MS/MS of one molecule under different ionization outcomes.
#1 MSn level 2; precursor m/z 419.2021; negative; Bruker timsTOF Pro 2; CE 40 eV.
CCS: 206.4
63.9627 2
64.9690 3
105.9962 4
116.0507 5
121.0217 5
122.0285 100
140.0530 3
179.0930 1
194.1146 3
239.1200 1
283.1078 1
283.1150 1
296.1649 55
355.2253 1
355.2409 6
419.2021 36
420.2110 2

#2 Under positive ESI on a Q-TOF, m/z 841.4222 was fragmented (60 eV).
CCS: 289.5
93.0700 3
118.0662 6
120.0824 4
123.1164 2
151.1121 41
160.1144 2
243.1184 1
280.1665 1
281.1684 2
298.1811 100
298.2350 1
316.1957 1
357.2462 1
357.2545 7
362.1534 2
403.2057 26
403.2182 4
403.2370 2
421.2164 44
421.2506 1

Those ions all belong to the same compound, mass 420.2094 from 419.2021 as [M-H]-, 420.2075 from 841.4222 as [2M+H]+.
Question: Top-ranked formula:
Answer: C22H32N2O4S
Question: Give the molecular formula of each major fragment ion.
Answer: from the [M-H]- precursor, 296.1649 C19H22NO2-; 122.0285 C3H8NO2S-; 121.0217 C3H7NO2S-; 116.0507 C8H6N-; 105.9962 C2H4NO2S-
Question: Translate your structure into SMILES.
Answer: CC(C)NS(=O)(=O)Cc1ccccc1CNC(=O)C12CC3CC(CC(O)(C3)C1)C2
Question: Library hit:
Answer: 3-hydroxy-N-[(2-{[(propan-2-yl)sulfamoyl]methyl}phenyl)methyl]adamantane-1-carboxamide
